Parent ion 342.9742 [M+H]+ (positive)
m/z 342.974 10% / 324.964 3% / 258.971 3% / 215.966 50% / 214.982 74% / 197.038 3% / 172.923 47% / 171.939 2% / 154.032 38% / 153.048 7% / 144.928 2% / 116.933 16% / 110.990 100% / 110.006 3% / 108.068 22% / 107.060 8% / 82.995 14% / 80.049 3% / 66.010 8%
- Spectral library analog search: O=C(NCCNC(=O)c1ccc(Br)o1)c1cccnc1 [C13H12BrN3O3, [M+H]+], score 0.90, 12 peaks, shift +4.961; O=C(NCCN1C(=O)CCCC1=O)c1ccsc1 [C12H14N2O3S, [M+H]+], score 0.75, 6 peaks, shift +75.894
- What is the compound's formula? C12H11BrN2O3S
- Which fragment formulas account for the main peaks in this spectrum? 215.966 C7H7BrNO2+; 214.982 C7H8BrN2O+; 110.990 C5H3OS+
- Can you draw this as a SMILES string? O=C(NCCNC(=O)c1cccs1)c1ccc(Br)o1
- MS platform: Orbitrap ID-X, MSn scans merged into one pseudo-MS2
- CE: NCE 20/30/40/60 merged
